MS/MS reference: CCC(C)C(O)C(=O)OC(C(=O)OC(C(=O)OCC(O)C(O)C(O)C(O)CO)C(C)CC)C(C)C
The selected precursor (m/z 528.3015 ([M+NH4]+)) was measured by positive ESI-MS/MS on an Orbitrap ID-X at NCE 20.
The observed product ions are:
87.0804 19
129.0544 11
147.0651 13
159.1378 55
165.0759 20
173.1538 19
215.1279 100
229.1435 28
247.1176 11
261.1332 26
279.1441 18
329.1959 35
361.1853 49
375.2010 16
379.1963 27
475.2527 43
